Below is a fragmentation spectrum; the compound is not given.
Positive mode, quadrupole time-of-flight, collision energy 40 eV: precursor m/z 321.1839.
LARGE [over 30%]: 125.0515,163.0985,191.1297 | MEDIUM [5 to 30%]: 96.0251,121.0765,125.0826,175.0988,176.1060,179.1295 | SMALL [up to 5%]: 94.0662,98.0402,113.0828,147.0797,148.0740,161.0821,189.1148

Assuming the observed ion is [M+H]+, M is 321.1839 - 1.0073 = 320.1766 Da.
At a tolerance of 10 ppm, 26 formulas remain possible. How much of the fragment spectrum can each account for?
C17H25ClN4 -0.5 ppm, 83%
C15H21FN6O +1.7 ppm, 100%
C18H20N6 +5.2 ppm, 83%
C15H24N6S -5.3 ppm, 83%
C17H24N2O4 +9.4 ppm, 83%
The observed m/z 125.0515 matches C6H6FN2+, which is contained in C15H21FN6O and absent from C18H20N6.
Top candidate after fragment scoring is C15H21FN6O at +1.7 ppm with RDBE 8.
Which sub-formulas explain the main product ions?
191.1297 C10H15N4+, loss of C5H7FN2O
179.1295 C9H15N4+, loss of C6H7FN2O
176.1060 C11H14NO+, loss of C4H8FN5
125.0826 C5H9N4+, loss of C10H13FN2O
125.0515 C6H6FN2+, loss of C9H16N4O
Candidate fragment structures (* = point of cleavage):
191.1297 *CC1CC(c2nnc(N(C)C)[nH]2)CC1*
179.1295 *C1CC(c2nnc(N(C)C)[nH]2)CC1*
125.0826 *C(*)c1nnc(N(C)C)[nH]1
125.0515 *CNc1ccc(F)cn1
Hence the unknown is CN(C)c1nnc(C2CC(O)C(CNc3ccc(F)cn3)C2)[nH]1, corresponding to C15H21FN6O.
